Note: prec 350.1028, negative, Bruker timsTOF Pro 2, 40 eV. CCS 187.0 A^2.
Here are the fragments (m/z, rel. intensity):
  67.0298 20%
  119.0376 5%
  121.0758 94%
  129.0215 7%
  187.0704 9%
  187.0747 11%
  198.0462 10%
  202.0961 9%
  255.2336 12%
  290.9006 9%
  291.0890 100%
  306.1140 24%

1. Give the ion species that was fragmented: [M-H]-
2. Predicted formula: C15H18ClN5O3
3. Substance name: 1-[1-(4-chloro-1,5-dimethyl-1H-pyrazole-3-carbonyl)piperidin-4-yl]-1H-pyrazole-4-carboxylic acid
4. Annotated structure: Cc1c(Cl)c(C(=O)N2CCC(n3cc(C(=O)O)cn3)CC2)nn1C
